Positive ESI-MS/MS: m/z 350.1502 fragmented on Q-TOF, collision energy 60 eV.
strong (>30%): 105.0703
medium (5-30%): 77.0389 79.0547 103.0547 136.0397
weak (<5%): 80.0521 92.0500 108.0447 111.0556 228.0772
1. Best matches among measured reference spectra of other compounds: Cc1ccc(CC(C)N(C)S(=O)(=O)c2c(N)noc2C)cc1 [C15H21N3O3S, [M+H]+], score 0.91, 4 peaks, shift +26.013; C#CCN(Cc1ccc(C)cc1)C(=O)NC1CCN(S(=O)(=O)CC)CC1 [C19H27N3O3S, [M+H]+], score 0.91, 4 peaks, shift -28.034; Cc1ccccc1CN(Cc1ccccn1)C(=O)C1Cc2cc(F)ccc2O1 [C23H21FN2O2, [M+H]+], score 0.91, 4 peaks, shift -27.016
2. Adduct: [M+H]+
3. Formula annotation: C20H19N3O3
4. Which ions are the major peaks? 136.0397 C7H6NO2+, 105.0703 C8H9+, 103.0547 C8H7+, 79.0547 C6H7+, 77.0389 C6H5+
5. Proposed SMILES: c1c(C)[nH]cc(C(=O)Nc2cccn(Cc3ccc(C)cc3)c2=O)c1=O
